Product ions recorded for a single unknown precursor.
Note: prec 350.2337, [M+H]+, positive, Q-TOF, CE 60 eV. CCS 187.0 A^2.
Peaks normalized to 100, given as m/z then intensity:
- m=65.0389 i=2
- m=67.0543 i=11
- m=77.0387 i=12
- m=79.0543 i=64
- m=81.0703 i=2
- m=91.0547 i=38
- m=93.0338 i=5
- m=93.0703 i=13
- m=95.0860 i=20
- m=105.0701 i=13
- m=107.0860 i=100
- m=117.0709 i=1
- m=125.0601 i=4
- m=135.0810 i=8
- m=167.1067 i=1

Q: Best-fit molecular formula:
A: C20H31NO4
Q: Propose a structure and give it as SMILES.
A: C1CCCCC12CN(C(=O)C13CCC(C(=O)OC)(CC1)CC3)CCO2
Q: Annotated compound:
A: methyl 4-{1-oxa-4-azaspiro[5.5]undecane-4-carbonyl}bicyclo[2.2.2]octane-1-carboxylate
